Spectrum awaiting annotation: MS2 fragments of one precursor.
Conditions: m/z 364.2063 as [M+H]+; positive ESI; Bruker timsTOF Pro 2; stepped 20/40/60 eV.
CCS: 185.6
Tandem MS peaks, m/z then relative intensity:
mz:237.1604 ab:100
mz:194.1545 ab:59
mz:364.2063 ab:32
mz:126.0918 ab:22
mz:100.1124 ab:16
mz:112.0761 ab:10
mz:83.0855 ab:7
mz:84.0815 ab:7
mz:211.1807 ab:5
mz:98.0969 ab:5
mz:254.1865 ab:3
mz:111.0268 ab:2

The [M+H]+ assignment implies a neutral mass of 364.2063 - 1.0073 = 363.1990 Da.
Accurate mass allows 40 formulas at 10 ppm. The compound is C19H29N3O2S (+2.7 ppm, 7 rings plus double bonds).
Product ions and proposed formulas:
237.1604 C13H21N2O2+, loss of C6H9NS
194.1545 C12H20NO+, loss of C7H10N2OS
126.0918 C7H12NO+, loss of C12H18N2OS
112.0761 C6H10NO+, loss of C13H20N2OS
100.1124 C6H14N+, loss of C13H16N2O2S
Candidate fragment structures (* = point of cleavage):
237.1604 *C(=O)N1CCC(C(=O)N2CCCC(C)C2)CC1
194.1545 *CCC(CC*)C(=O)N1CCCC(C)C1
126.0918 *C(=O)N1CCCC(C)C1
100.1124 *N1CCCC(C)C1
All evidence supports C19H29N3O2S with the connectivity CC1CCCN(C(=O)C2CCN(C(=O)NCCc3cccs3)CC2)C1.
